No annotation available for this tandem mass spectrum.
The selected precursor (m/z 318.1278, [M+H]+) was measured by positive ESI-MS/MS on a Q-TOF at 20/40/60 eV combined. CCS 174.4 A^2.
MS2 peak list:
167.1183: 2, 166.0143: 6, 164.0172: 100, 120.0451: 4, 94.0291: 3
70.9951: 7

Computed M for [M+H]+: 318.1278 - 1.0073 = 317.1205
formula_candidates=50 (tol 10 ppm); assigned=C16H19N3O2S; error=+2.3 ppm; rdbe=9
Identify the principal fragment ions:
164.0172 C8H6NOS+, loss of C8H14N2O
120.0451 C7H6NO+, loss of C9H14N2OS
94.0291 C5H4NO+, loss of C11H16N2OS
Candidate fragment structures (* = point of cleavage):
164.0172 *Cc1cnc(-c2ccco2)s1
So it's O=C(NC1CC1)C1CCCN1Cc1cnc(-c2ccco2)s1, which fits C16H19N3O2S.
